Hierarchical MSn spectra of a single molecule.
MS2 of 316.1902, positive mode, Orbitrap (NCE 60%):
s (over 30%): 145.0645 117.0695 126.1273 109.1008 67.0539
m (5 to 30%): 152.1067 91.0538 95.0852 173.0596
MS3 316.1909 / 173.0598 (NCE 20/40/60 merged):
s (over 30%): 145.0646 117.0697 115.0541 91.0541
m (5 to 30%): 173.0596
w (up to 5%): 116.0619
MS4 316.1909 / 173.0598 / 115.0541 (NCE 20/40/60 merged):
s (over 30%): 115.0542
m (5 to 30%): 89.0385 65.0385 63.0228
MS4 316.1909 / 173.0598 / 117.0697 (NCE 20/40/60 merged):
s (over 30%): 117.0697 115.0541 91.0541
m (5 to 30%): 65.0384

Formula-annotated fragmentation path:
C19H26NO3+, minus C8H17NO gives C11H9O2+, minus C2H2O2 gives C9H7+
C19H26NO3+, minus C8H17NO gives C11H9O2+, minus C2O2 gives C9H9+
ADDUCT	[M+H]+
FORMULA	C19H25NO3
NAME	Mitiglinide
SMILES	O=C(O)C(CC(=O)N1CC2CCCCC2C1)Cc1ccccc1
